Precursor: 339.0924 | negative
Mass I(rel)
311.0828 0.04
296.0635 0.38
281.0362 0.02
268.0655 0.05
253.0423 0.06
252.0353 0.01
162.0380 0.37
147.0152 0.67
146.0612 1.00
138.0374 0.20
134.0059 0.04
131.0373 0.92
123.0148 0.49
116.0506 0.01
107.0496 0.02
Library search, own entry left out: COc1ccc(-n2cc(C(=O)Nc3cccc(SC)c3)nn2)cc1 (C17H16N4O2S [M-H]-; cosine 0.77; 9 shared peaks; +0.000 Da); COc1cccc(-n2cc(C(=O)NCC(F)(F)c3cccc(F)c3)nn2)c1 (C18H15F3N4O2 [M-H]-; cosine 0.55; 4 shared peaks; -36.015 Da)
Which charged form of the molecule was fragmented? [M-H]-
Possible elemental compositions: C17H16N4O2S (+0.8 ppm), C13H19ClF2N2O4 (-1.4 ppm), C14H14F6N2O (-4.0 ppm), C12H22FN2O4PS (-7.4 ppm), C19H14F2N2O2 (-7.8 ppm); 91 CHNOPSFCl formulas within 10 ppm
What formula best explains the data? C17H16N4O2S
Assign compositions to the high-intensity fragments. 147.0152 C8H5NS-; 138.0374 C7H8NS-; 134.0059 C7H4NS-; 123.0148 C6H5NS-
What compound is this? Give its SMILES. O(C)c1cccc(-n2cc(C(=O)Nc3ccc(SC)cc3)nn2)c1
MS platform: Bruker timsTOF Pro 2
CE: 20/40/60 eV combined
CCS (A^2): 191.6
